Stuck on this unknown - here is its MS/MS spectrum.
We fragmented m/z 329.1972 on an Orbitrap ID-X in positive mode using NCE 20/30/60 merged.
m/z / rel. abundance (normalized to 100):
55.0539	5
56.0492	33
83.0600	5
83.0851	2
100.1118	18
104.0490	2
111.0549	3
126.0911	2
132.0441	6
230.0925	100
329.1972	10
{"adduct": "[M+H]+", "formula": "C18H24N4O2", "smiles": "Cc1c(NC(=O)N2CCC(C)CC2)c(=O)n(-c2ccccc2)n1C"}
